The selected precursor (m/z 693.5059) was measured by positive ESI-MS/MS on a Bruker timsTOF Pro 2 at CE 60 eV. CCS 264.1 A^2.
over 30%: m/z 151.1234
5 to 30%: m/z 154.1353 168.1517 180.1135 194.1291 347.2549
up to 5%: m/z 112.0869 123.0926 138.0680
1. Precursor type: [2M+H]+
2. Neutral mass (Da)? 346.2481
3. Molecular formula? C18H30N6O
4. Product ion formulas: 347.2549 C18H31N6O+; 194.1291 C10H16N3O+; 180.1135 C9H14N3O+; 154.1353 C8H16N3+; 151.1234 C9H15N2+
5. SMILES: Cc1nn(C)c(C)c1CC(C)NC(=O)Nc1c(C)nn(C(C)C)c1C
